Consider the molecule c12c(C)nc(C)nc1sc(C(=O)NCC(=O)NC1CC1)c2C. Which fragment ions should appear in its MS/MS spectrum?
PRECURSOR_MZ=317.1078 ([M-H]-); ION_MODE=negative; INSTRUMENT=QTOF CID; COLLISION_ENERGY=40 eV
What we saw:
139.051;24[C6H7N2O2-] 143.062;2 175.032;20[C9H7N2S-] 177.049;100[C9H9N2S-]
